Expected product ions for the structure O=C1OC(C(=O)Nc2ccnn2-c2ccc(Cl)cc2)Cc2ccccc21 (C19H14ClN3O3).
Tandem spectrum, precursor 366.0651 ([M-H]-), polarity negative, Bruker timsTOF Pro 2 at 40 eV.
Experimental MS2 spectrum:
175.0067	12	C9H4ClN2-
191.0251	19
192.0332	100	C9H7ClN3-
218.0121	19	C10H5ClN3O-
268.0887	9	C18H10N3-
286.0987	9	C18H12N3O-
304.0644	6	C18H11ClN3-
322.0754	56	C18H13ClN3O-
